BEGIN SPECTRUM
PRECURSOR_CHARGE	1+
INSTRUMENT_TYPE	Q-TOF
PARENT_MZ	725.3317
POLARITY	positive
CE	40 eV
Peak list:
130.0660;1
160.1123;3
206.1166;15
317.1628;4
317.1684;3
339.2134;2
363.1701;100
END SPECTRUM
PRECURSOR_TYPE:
[2M+H]+
Elemental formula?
C22H22N2O3
Any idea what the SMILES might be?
O=C(Cc1c[nH]c2ccccc12)N1CCC(C(=O)O)(c2ccccc2)CC1
